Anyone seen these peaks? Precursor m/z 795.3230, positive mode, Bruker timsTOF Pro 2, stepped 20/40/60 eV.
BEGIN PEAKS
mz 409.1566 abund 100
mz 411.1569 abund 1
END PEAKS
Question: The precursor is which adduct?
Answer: [2M+Na]+
Question: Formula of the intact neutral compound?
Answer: C21H26N2O3S
